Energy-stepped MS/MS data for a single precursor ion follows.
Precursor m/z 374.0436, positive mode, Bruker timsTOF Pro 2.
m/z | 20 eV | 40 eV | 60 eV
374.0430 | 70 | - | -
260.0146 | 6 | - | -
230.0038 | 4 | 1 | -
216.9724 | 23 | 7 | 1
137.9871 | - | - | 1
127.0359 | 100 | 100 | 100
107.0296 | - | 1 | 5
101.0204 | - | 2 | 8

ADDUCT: [M+H]+
FORMULA: C16H14ClF2NO3S
SMILES: CN(Cc1ccc(F)cc1F)C(=O)c1cc(S(C)(=O)=O)ccc1Cl
